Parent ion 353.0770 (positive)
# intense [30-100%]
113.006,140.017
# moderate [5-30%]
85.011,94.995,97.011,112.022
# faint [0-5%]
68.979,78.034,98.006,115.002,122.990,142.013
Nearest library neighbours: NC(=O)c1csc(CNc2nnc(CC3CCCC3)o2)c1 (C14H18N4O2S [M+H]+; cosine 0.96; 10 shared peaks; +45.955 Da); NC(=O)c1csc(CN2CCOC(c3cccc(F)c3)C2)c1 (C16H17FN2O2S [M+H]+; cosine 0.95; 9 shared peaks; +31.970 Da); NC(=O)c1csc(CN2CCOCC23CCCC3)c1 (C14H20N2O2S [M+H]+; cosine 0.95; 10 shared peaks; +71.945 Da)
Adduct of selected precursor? [M+H]+
Empirical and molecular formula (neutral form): C16H14F2N2O3S
Connectivity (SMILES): NC(=O)c1csc(CN2CC3Oc4c(F)ccc(F)c4OC3C2)c1
Instrument: Bruker timsTOF Pro 2
CE: 60 eV
Collision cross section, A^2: 182.2
